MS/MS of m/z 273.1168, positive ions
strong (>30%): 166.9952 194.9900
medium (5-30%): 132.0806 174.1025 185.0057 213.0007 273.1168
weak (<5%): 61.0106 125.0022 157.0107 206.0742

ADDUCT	[M+H]+
NEUTRAL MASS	272.1096
FORMULA	C14H16N4S
FRAGMENTS	132.0806 C9H10N+
INSTRUMENT	Orbitrap ID-X
COLLISION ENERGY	30% (normalized)
